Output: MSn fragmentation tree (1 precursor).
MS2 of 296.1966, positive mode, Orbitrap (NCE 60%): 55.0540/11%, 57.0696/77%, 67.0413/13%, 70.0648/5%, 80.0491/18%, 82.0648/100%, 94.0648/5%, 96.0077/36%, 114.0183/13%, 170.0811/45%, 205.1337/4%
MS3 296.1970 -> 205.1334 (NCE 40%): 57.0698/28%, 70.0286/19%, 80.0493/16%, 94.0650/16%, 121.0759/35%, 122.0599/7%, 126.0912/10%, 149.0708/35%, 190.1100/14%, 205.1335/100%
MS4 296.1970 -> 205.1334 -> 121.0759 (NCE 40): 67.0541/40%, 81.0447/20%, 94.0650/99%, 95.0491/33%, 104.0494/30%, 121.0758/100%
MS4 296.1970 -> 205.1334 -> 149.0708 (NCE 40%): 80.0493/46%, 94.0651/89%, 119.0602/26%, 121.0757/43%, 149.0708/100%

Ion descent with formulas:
C15H26N3O3+ -(C3H9NO2)-> C12H17N2O+ -(C5H8O)-> C7H9N2+
C15H26N3O3+ -(C3H9NO2)-> C12H17N2O+ -(C4H8)-> C8H9N2O+
- Identify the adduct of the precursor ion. [M+H]+
- Which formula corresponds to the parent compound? C15H25N3O3
- Predicted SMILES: CCOC1CN(C(=O)c2coc(C(C)(C)C)n2)CC1CN
